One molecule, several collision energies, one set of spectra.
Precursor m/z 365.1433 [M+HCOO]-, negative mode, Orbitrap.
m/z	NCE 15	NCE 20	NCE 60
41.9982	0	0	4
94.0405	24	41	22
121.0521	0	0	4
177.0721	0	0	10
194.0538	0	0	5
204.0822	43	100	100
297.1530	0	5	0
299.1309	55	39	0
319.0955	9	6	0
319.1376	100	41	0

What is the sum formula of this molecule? C16H18F2N4O
Report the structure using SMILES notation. Fc1ccc(C2(C(=O)NC(C)c3ncn[nH]3)CCCC2)c(F)c1
